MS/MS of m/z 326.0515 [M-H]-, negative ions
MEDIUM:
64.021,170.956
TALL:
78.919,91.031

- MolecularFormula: C13H18BrN3O2
- Proposed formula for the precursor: C13H17BrN3O2-
- Note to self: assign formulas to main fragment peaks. 170.956 C5H4BrN2-; 91.031 C5H3N2-; 78.919 Br-
- Class-specific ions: 78.919 = bromide
- List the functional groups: alcohol; urea; pyridine; aryl bromide
- Give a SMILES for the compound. O=C(NCC1(O)CCCCC1)Nc1ccncc1Br
- Instrument: Bruker timsTOF Pro 2
- Energy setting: 60 eV
- CCS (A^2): 169.6
